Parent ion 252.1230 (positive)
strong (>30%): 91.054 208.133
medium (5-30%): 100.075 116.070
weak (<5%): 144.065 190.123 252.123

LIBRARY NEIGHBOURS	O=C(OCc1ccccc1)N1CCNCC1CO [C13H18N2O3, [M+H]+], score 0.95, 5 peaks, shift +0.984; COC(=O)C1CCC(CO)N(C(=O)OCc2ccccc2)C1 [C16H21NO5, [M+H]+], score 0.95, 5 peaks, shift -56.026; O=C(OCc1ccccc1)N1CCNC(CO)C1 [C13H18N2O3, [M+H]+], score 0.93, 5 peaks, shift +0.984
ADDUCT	[M+H]+
NEUTRAL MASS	251.1158
FORMULA	C13H17NO4
DIAGNOSTIC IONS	91.054 = benzyl/tropylium
GROUPS	alcohol; carbamate; benzene ring; pyrrolidine
SMILES	O=C(OCc1ccccc1)N1CC(O)CC1CO
INSTRUMENT	Orbitrap ID-X
COLLISION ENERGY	15% (normalized)
